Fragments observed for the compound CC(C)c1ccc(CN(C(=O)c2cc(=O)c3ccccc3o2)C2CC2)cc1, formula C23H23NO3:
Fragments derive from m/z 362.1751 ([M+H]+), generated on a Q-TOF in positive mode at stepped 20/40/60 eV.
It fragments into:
> 30 %: 133.101,362.176
5–30 %: 91.055,105.070,117.071,118.078,130.066,132.082,147.045,174.129,188.144
≤ 5 %: 77.039,103.055,115.055,117.058,121.029,160.053,173.061,334.181
CCS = 189.3
